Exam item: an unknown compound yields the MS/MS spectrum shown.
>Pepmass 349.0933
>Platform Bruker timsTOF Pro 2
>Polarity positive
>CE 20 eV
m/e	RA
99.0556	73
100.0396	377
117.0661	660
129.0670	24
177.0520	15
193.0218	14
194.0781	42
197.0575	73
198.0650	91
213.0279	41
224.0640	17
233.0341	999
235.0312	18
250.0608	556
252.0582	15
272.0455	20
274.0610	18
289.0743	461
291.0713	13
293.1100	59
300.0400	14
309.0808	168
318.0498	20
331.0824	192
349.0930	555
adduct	[M+H]+
fragments	331.0824 C15H15ClF3N2O+; 309.0808 C15H15ClFN2O2+; 289.0743 C15H14ClN2O2+; 250.0608 C11H12ClF3N+; 233.0341 C11H9ClF3+; 198.0650 C11H9F3+; 117.0661 C4H9N2O2+; 100.0396 C4H6NO2+
neutral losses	H2O (water) to 331.0824
formula	C15H16ClF3N2O2
smiles	CNC(=O)CC(=O)NCC1(c2cc(C(F)(F)F)ccc2Cl)CC1
